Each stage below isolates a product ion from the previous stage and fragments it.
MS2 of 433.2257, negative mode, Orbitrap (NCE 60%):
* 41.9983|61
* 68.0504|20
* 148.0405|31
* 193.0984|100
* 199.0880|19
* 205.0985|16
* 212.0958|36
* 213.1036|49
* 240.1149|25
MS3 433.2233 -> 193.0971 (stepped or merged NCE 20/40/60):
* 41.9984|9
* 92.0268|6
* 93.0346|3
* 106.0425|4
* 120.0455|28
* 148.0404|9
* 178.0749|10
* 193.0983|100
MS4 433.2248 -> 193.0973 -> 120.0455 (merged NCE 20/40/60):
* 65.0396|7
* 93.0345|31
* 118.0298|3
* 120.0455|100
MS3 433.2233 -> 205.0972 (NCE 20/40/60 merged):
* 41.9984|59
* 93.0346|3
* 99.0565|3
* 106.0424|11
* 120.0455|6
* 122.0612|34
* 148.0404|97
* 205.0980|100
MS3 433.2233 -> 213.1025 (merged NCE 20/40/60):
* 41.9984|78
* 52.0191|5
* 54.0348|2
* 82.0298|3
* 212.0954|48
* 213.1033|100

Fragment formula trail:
C25H29N4O3- -(C15H16N2O)-> C10H13N2O2- -(C3H7NO)-> C7H6NO-
C25H29N4O3- -(C14H16N2O)-> C11H13N2O2-
C25H29N4O3- -(C12H16N2O2)-> C13H13N2O-
By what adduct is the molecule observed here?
[M-H]-
Candidate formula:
C25H30N4O3
Proposed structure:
COc1cccc(CNC(=O)CN2CCC3(CC2)N=C(c2ccc(C)c(C)c2)C(=O)N3)c1
